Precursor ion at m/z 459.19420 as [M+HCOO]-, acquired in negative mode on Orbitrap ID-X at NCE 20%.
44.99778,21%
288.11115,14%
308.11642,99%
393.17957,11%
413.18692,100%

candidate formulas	C23H27FN2O4 (+1.2 ppm), C16H35N2O6PS (+1.6 ppm), C20H31ClF4O2 (+2.7 ppm); 55 CHNOPSFCl formulas within 5 ppm
formula	C23H27FN2O4
fragments	413.18692 C23H26FN2O4-, 308.11642 C18H16N2O3-, 288.11115 C15H16N2O4-
class	Benzene and substituted derivatives / Benzoic acids and derivatives
smiles	c1ccccc1C(C)Oc1cc(C(=O)NC2CCC(O)CC2)cc(F)c1NC(C)=O
